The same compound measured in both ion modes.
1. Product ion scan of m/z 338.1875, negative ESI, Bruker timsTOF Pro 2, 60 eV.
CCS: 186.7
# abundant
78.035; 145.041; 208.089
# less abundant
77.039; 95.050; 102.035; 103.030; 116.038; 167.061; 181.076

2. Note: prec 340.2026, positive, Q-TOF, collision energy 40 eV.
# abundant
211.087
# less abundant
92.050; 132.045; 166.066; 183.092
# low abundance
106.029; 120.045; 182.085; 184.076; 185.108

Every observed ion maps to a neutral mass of 339.1948 from 338.1875 as [M-H]-; 339.1953 from 340.2026 as [M+H]+.
1. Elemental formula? C20H25N3O2
2. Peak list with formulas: from the [M+H]+ precursor, 211.087 C13H11N2O+; 183.092 C12H11N2+; 166.066 C12H8N+; 132.045 C8H6NO+; 92.050 C6H6N+
3. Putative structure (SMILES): O=C(NCC1CCCCC1O)c1ccccc1NCc1cccnc1
